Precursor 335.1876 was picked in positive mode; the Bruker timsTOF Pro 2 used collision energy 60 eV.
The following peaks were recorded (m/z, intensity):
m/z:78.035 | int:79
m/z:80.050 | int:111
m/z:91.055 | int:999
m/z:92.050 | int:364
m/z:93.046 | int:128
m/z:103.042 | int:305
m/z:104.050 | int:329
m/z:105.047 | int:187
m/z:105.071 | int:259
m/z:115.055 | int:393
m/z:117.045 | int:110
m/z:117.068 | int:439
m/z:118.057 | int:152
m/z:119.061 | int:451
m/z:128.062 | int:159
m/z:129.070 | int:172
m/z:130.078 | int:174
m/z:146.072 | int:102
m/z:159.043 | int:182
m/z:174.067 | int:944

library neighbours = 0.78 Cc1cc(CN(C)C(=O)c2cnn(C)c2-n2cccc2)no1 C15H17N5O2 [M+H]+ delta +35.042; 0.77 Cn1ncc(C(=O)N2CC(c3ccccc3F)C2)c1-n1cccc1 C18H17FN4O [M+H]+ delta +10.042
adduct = [M+H]+
candidate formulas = C17H23FN4O2 (-0.5 ppm), C14H27ClF4N2 (+1.3 ppm), C20H22N4O (+2.9 ppm), C12H26F4N4S (-3.3 ppm), C13H19FN10 (+7.5 ppm); 31 CHNOPSFCl formulas within 10 ppm
formula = C20H22N4O
fragments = 174.067 C9H8N3O+, 115.055 C9H7+, 91.055 C7H7+
smiles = Cn1ncc(C(=O)NCC2(Cc3ccccc3)CC2)c1-n1cccc1
name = N-[(1-benzylcyclopropyl)methyl]-1-methyl-5-(1H-pyrrol-1-yl)-1H-pyrazole-4-carboxamide
